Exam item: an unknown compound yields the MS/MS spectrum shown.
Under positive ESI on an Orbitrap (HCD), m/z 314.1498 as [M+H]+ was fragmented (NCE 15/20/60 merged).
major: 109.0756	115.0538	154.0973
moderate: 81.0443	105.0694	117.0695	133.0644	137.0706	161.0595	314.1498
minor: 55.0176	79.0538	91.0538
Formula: C17H19N3O3
Groups: carboxylic acid; amide; benzene ring; pyrazole
Smiles: CCn1ccc(CC(=O)NC2CC(C(=O)O)c3ccccc32)n1
